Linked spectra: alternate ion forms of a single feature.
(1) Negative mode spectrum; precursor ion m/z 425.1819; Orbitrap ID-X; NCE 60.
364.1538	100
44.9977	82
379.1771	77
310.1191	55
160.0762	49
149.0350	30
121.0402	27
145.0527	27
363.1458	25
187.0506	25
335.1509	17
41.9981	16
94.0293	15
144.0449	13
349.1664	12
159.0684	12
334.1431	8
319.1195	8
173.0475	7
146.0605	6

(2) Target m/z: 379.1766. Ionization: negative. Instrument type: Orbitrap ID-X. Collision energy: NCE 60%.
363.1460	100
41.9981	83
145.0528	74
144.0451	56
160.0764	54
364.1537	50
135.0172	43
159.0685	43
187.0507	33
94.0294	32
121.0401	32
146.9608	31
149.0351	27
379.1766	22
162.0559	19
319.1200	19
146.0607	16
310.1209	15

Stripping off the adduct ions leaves 380.1837 from 425.1819 as [M+HCOO]-, 380.1839 from 379.1766 as [M-H]-.
Formula: C21H24N4O3
Fragments: from the [M-H]- precursor, 364.1537 C20H20N4O3-, 363.1460 C20H19N4O3-, 160.0764 C10H10NO-, 144.0451 C9H6NO-, 41.9981 CNO-
Smiles: CC1(C)C(=O)Nc2cc(C(=O)NCc3cccc(N4CCOCC4)n3)ccc21
